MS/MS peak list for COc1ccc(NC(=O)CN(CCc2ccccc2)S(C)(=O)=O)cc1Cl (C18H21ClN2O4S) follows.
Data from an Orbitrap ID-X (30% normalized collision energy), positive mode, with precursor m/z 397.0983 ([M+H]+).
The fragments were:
tall (above 30% of base peak): 105.069 134.096 212.074. medium (5-30%): 132.080 133.088.
